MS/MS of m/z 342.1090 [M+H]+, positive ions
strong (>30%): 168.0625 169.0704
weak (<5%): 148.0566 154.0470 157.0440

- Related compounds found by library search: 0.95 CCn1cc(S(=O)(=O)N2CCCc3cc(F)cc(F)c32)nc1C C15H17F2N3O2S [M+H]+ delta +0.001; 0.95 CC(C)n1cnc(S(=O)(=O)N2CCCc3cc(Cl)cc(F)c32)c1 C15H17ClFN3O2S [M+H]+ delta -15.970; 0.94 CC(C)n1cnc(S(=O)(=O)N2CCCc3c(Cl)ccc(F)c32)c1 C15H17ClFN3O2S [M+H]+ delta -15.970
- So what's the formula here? C15H17F2N3O2S
- Fragment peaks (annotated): 168.0625 C9H8F2N+
- Fragment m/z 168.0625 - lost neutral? C6H10N2O2S
- What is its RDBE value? 8
- Known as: 6,8-difluoro-1-{[1-(propan-2-yl)-1H-imidazol-4-yl]sulfonyl}-1,2,3,4-tetrahydroquinoline
- 2D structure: CC(C)n1cnc(S(=O)(=O)N2CCCc3cc(F)cc(F)c32)c1
- Instrument: Bruker timsTOF Pro 2
- Which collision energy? 40 eV
- Collision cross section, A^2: 175.8
